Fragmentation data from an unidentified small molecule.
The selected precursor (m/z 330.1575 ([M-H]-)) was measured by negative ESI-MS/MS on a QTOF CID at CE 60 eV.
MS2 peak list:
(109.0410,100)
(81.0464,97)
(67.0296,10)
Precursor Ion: C16H20N5O3-
Fragments: 109.0410 C5H5N2O-, 81.0464 C4H5N2-, 67.0296 C3H3N2-
Formula: C16H21N5O3
Smiles: CCn1cc(C2OCCCC2NC(=O)c2cc(C)nc(O)n2)cn1
Name: N-[(2R,3S)-2-(1-ethyl-1H-pyrazol-4-yl)oxan-3-yl]-2-hydroxy-6-methylpyrimidine-4-carboxamide
